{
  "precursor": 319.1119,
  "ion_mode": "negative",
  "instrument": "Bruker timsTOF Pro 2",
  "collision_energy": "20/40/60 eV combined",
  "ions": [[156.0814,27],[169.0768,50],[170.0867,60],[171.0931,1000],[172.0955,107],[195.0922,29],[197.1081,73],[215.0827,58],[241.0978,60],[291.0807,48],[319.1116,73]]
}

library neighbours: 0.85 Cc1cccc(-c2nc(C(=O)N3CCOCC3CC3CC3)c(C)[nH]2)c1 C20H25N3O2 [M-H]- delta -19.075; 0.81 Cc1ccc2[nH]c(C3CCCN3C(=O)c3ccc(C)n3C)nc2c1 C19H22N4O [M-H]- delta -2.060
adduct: [M-H]-
candidate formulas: C16H20N2O3S (-0.9 ppm), C11H20F4N2O2S (+3.2 ppm), C11H23F3N2OS2 (-3.8 ppm), C14H19F3N2OS (+6.7 ppm); 55 CHNOPSFCl formulas within 10 ppm
formula: C16H20N2O3S
neutral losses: C2H4 (ethylene) to 291.0807
rdbe: 8
smiles: CCS(=O)CCNc1c(C(=O)O)cnc2c(C)c(C)ccc12
